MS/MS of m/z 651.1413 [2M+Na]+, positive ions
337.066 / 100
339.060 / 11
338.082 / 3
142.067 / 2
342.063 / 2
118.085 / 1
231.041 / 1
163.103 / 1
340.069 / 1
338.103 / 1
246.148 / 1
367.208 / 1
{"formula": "C13H18N2O3S2", "smiles": "Cc1nc(C)c(C(=O)NC2CC3CCC(C2)S3(=O)=O)s1", "instrument": "Bruker timsTOF Pro 2", "collision_energy": "60 eV", "ccs": "250.6"}
